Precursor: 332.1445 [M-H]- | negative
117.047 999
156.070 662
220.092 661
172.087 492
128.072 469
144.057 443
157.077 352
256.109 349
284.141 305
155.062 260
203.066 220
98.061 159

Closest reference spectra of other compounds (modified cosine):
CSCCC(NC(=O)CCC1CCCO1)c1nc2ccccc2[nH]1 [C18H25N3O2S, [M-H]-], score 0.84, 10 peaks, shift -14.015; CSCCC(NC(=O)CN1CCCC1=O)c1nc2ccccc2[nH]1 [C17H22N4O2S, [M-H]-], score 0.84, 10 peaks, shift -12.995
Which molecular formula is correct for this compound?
C17H23N3O2S
Parent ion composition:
C17H22N3O2S-
Key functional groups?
amide; thioether; benzene ring; imidazole
Annotation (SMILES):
CSCCC(NC(=O)C1CCOCC1)c1nc2ccccc2[nH]1
Which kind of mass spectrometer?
Bruker timsTOF Pro 2
CE:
40 eV
CCS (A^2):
186.8
